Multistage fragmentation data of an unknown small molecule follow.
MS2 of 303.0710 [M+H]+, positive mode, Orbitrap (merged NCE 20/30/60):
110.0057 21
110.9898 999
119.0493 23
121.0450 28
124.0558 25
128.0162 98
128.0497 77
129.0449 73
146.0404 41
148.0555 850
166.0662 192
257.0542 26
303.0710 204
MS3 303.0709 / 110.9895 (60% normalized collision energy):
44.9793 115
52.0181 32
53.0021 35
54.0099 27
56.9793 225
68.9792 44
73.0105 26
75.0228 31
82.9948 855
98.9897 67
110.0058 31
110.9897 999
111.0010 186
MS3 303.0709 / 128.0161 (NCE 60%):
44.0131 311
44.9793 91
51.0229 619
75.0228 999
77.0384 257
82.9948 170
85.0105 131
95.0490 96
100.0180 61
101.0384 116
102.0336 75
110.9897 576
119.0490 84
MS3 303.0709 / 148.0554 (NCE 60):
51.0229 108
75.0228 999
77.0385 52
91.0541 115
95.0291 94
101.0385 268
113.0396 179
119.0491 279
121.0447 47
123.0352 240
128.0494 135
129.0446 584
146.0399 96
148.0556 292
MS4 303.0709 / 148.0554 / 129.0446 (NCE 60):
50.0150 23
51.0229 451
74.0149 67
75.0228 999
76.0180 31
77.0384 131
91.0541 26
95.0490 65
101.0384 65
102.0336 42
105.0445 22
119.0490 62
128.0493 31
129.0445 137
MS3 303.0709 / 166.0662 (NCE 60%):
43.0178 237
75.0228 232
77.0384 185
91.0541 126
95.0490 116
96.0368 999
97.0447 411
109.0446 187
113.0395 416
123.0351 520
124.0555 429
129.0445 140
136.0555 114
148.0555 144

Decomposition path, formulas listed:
C14H12FN4OS+, minus C9H9FN4 gives C5H3OS+
C14H12FN4OS+, minus C9H6FN3 gives C5H6NOS+
Based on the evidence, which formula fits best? C14H11FN4OS
In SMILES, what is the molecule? O=C(NCc1cn(-c2ccc(F)cc2)nn1)c1cccs1
